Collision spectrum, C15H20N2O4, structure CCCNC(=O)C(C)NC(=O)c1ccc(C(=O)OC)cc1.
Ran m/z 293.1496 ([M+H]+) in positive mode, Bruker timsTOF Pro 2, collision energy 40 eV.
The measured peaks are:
# 质荷比|相对强度
75.023|2
103.018|10
107.050|2
120.021|4
135.046|26
163.039|100
Collision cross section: 174.7
